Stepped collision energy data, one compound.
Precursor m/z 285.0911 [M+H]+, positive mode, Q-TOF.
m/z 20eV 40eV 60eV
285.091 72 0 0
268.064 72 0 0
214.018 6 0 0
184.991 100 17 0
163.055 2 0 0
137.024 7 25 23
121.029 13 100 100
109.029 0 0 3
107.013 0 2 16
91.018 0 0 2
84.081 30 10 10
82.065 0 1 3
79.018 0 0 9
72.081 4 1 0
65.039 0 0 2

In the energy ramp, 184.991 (C7H5O4S+) starts as the base peak and 121.029 (C7H5O2+) ends as it.
FORMULA	C12H16N2O4S
SMILES	c1c(S(=O)(=O)N2CCC(N)C2C)ccc2c1OCO2
